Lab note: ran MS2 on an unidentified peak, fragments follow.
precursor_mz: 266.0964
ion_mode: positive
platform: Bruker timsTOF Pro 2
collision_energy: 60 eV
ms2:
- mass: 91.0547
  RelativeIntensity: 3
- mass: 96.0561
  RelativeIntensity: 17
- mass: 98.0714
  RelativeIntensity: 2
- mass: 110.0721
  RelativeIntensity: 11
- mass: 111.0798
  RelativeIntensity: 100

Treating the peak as [M+H]+ leaves a neutral of 266.0964 - 1.0073 = 265.0891 Da.
Mass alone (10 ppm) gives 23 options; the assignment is C12H15N3O2S, error +2.4 ppm, RDBE 7.
What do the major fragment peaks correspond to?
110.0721 C5H8N3+, loss of C7H8O2S
96.0561 C4H6N3+, loss of C8H10O2S
91.0547 C7H7+, loss of C5H9N3O2S
These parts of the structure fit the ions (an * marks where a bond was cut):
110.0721 *Cc1nnc(C)n1C
96.0561 *c1nnc(C)n1C
91.0547 *c1ccc(C)cc1
Output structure c1(S(=O)(=O)Cc2nnc(C)n2C)ccc(C)cc1, formula C12H15N3O2S.
